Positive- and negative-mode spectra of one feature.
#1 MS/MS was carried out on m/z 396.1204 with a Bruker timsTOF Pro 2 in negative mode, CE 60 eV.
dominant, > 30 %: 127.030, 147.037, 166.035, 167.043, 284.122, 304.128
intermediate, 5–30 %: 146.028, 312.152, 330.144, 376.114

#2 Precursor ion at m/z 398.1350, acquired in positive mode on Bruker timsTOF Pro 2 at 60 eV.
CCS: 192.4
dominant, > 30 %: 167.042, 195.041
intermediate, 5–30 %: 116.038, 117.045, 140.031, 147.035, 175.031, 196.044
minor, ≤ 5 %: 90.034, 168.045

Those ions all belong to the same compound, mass 397.1277 from 396.1204 as [M-H]-, 397.1277 from 398.1350 as [M+H]+.
What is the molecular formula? C18H21F2N3O3S. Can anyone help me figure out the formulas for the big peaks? from the [M+H]+ precursor, 167.042 C8H5F2N2+; 147.035 C8H4FN2+; 117.045 C7H5N2+. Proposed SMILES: c1cc2[nH]c(C(F)F)nc2cc1C(=O)N1CCS(=O)(=O)C2(CCCCC2)C1.
